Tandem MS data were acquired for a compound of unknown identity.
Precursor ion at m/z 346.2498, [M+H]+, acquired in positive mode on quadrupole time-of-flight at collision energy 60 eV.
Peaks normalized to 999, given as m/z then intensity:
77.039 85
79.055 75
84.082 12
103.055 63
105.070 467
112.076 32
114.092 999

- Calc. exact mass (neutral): 345.2416
- Precursor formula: C20H32N3O2+
- formula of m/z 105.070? C8H9+
- Determine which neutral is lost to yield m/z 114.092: C14H20N2O
- Diagnostic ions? 77.039 = phenyl
- Give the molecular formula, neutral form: C20H31N3O2
- Index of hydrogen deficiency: 7
- Functional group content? amide, tertiary amine, benzene ring, morpholine
- In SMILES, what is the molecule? Cc1ccc(CN2CCCN(C(=O)CN3CCOCC3C)CC2)cc1
